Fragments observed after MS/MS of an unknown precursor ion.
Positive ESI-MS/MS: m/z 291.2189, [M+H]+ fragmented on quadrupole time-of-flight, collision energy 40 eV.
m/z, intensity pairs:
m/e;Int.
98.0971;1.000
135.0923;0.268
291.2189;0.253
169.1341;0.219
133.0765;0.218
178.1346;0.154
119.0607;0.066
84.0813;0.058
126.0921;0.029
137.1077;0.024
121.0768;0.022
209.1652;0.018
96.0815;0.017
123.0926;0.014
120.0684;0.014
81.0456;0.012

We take [M+H]+, so the intact neutral weighs 291.2189 - 1.0073 = 290.2116 Da.
8 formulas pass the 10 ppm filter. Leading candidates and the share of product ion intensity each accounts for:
C13H27FN4O2 -0.6 ppm, 62%
C14H31N2O2P -2.4 ppm, 62%
C16H26N4O +3.3 ppm, 99%
On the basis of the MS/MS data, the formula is C16H26N4O (+3.3 ppm; 6 rings and double bonds).
Going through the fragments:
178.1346 C10H16N3+, loss of C6H11NO
169.1341 C9H17N2O+, loss of C7H10N2
135.0923 C8H11N2+, loss of C8H16N2O
133.0765 C8H9N2+, loss of C8H18N2O
98.0971 C6H12N+, loss of C10H15N3O
Conclusion: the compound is C(=O)(CN(C)CC1CCc2nccn2C1)N1CCCCC1, formula C16H26N4O.
